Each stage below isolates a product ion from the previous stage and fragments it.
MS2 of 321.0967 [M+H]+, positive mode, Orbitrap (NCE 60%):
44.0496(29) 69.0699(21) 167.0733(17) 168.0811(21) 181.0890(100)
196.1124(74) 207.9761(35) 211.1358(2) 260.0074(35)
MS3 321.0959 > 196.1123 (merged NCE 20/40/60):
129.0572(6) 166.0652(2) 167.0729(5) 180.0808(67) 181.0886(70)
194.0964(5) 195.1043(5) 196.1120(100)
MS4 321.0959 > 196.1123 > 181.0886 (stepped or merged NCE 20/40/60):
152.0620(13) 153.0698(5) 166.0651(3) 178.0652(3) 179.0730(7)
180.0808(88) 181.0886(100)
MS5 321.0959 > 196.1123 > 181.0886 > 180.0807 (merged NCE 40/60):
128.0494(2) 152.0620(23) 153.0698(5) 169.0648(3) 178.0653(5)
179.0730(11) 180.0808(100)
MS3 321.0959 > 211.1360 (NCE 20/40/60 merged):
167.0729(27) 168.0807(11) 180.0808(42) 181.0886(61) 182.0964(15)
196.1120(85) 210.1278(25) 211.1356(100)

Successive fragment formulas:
C16H22BrN2+ -(C2H8BrN)-> C14H14N+ -(CH3)-> C13H11N+ -(H)-> C13H10N+
C16H22BrN2+ -(CH5BrN)-> C15H17N+
{"formula": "C16H21BrN2", "class": "Tryptamines and derivatives", "name": "desformylflustrabromine", "smiles": "C=CC(C)(C)c1[nH]c2cc(Br)ccc2c1CCNC", "main_genus": "Flustra"}
